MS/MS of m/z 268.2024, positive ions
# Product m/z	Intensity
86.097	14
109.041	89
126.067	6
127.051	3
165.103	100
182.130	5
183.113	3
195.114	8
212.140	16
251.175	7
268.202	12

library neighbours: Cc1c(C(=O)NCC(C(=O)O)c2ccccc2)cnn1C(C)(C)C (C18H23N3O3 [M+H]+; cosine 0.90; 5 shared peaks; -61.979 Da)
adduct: [M+H]+
formula: C14H25N3O2
fragments: 212.140 C10H18N3O2+; 165.103 C9H13N2O+; 109.041 C5H5N2O+
name: 1-tert-butyl-N-(1-hydroxy-2-methylbutan-2-yl)-5-methyl-1H-pyrazole-4-carboxamide
smiles: CCC(C)(CO)NC(=O)c1cnn(C(C)(C)C)c1C
instrument: Bruker timsTOF Pro 2
collision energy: 20 eV
ccs: 168.8
